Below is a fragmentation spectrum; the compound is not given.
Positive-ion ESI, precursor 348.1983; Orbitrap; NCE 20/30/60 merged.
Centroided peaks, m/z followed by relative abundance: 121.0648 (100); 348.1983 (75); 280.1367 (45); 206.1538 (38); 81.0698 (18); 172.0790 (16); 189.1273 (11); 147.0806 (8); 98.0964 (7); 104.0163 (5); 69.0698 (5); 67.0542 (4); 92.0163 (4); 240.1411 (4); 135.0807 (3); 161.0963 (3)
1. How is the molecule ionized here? [M+H]+
2. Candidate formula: C20H29NO2S
3. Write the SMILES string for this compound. COc1ccc(C2CCCCN(C(=O)CSC3CCCC3)C2)cc1
